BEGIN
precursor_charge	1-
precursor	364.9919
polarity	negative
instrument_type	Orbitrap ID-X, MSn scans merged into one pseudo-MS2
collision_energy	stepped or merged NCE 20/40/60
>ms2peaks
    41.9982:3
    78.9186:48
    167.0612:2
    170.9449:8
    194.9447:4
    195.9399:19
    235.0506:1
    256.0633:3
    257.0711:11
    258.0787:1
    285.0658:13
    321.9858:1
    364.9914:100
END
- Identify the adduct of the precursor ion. [M-H]-
- Exact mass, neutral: 366.0004
- Suggest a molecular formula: C18H11BrN2O2
- Major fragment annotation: 285.0658 C18H9N2O2-; 257.0711 C17H9N2O-; 170.9449 C6H4BrO-; 78.9186 Br-
- What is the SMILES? N#Cc1c(-c2ccccc2)cc(-c2cc(Br)ccc2O)[nH]c1=O
- Compound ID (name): TCS PIM-1 1
